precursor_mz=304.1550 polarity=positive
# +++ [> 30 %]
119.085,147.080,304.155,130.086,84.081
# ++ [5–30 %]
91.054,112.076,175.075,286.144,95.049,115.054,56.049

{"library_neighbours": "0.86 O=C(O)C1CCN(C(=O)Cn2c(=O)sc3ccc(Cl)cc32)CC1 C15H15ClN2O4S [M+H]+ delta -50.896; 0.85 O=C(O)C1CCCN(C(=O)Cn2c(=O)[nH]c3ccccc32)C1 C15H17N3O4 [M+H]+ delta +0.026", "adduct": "[M+H]+", "neutral_mass": "303.1471", "formula": "C17H21NO4", "fragments": "147.080 C10H11O+; 130.086 C6H12NO2+; 119.085 C9H11+", "diagnostic_ions": "91.054 = benzyl/tropylium; 84.081 = tetrahydropyridinium (piperidine type)", "smiles": "Cc1cc2c(cc1C)OC(C(=O)N1CCCC(C(=O)O)C1)C2", "instrument": "Orbitrap ID-X, MSn scans merged into one pseudo-MS2", "collision_energy": "merged NCE 20/30/40/60"}
